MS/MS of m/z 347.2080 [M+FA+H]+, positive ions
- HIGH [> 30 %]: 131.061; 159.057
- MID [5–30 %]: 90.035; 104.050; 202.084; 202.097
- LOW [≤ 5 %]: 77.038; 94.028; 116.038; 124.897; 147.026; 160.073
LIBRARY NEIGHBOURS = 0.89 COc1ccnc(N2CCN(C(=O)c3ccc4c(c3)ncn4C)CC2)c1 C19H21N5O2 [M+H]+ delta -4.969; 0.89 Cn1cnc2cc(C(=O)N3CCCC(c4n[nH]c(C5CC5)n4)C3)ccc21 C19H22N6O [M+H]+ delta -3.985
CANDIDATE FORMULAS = C9H26ClFN8 (-0.2 ppm), C17H24N4O (+0.8 ppm), C14H25FN4O2 (-3.0 ppm), C10H21FN10 (+5.9 ppm); 11 CHNOPSFCl formulas within 10 ppm
FORMULA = C17H24N4O
GROUPS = amide; tertiary amine; benzene ring; piperazine; imidazole
NAME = 5-[4-(butan-2-yl)piperazine-1-carbonyl]-1-methyl-1H-1,3-benzodiazole
SMILES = CCC(C)N1CCN(C(=O)c2ccc3c(c2)ncn3C)CC1
INSTRUMENT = Bruker timsTOF Pro 2
COLLISION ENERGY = 60 eV
CCS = 188.0
